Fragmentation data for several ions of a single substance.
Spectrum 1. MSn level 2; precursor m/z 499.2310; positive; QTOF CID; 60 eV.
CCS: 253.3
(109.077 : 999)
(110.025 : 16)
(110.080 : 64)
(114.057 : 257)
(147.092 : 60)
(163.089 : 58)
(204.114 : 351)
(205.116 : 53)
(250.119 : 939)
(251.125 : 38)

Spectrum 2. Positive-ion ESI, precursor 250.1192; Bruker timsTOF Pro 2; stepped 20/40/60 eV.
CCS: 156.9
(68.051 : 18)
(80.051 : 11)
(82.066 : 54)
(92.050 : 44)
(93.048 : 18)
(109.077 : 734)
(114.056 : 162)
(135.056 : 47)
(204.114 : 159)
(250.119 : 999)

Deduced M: 249.1119 from 499.2310 as [2M+H]+; 249.1119 from 250.1192 as [M+H]+.
FORMULA: C12H15N3O3
FRAGMENTS: from the [M+H]+ precursor, 204.114 C11H14N3O+, 135.056 C7H7N2O+, 114.056 C5H8NO2+, 109.077 C6H9N2+, 82.066 C5H8N+
SMILES: Cc1cncc(NC(=O)C2CCC(C(=O)O)N2)c1
